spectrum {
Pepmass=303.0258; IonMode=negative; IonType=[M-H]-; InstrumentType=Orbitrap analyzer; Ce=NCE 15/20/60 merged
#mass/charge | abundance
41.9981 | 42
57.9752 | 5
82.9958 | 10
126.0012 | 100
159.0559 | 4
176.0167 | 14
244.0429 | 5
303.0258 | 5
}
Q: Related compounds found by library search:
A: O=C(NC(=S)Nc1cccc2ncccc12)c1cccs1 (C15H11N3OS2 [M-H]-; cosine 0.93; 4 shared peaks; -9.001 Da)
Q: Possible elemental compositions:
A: C14H7ClF2N4 (+1.1 ppm), C16H13ClO2S (+2.0 ppm), C14H12N2O2S2 (-3.1 ppm), C7H14Cl2N4O5 (-3.4 ppm); 38 CHNOPSFCl formulas within 5 ppm
Q: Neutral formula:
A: C14H12N2O2S2
Q: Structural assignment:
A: CC(=O)c1cccc(NC(=S)NC(=O)c2cccs2)c1
